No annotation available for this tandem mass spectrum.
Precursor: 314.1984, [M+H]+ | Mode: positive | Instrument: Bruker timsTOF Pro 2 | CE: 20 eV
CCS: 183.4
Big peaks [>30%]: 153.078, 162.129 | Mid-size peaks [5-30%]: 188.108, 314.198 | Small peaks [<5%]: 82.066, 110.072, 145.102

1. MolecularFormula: C17H23N5O
2. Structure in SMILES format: CCc1ccc2c(c1)CCN(C(=O)NCc1cn(CC)nn1)C2
